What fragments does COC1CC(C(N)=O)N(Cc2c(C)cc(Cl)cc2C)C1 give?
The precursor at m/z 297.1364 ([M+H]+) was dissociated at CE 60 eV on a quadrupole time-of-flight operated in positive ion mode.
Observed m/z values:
89.0402	4	C7H5+
91.0553	49	C7H7+
102.0475	5	C8H6+
103.0546	9	C8H7+
115.0552	73	C9H7+
117.0710	52	C9H9+
125.0162	23	C7H6Cl+
138.0239	7	C8H7Cl+
153.0473	100	C9H10Cl+
